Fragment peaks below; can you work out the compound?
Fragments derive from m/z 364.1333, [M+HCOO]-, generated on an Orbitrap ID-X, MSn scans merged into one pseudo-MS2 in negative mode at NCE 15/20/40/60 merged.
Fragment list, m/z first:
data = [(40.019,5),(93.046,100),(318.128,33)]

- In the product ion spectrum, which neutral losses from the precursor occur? CH2O2 (formic acid from the adduct) to 318.128
- Provide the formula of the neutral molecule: C16H21N3O2S
- Predicted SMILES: CC(C)(C)c1ccc(S(=O)(=O)N2CCc3nc[nH]c3C2)cc1
